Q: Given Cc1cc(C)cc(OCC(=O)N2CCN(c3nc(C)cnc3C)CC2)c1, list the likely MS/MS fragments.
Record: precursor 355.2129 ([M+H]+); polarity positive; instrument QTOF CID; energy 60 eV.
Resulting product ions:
strong (>30%): 136.087 148.087
medium (5-30%): 77.039 79.055 80.050 95.061 96.056 105.070 107.061 109.077 119.061 121.076 124.088 134.072 135.080 150.103
Ion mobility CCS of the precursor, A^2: 175.3
